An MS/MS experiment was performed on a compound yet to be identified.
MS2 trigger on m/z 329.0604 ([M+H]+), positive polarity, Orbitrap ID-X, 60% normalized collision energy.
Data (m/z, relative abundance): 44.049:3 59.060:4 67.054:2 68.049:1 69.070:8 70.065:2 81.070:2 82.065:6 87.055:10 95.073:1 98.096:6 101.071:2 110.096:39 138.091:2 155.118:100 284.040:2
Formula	C12H17BrN4O2
Smiles	NC(=O)CN1CCC(COc2ncc(Br)cn2)CC1
